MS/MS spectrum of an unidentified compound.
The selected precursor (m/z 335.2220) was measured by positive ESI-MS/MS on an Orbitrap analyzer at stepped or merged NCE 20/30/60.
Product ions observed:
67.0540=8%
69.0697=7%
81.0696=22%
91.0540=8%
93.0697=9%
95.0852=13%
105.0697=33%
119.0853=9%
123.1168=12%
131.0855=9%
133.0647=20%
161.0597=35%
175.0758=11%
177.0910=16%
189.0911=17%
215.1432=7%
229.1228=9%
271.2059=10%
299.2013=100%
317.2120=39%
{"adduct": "[M+H]+", "formula": "C20H30O4", "groups": "lactone; alcohol", "smiles": "CC1C2=CC(=O)OC2(O)CC2C1CCC1C(C)(C)CCC(O)C21C"}
